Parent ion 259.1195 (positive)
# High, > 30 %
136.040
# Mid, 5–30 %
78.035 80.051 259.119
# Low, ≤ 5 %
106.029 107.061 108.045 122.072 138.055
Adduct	[M+H]+
Formula	C13H14N4O2
Precursor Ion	C13H15N4O2+
Fragments	136.040 C7H6NO2+, 108.045 C6H6NO+, 106.029 C6H4NO+, 80.051 C5H6N+, 78.035 C5H4N+
Groups	amide; methoxy; pyridine; pyrazole
Smiles	COc1ncccc1C(=O)N1CCc2[nH]ncc2C1
Instrument	Bruker timsTOF Pro 2
Collision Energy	20/40/60 eV combined
Ccs	158.2
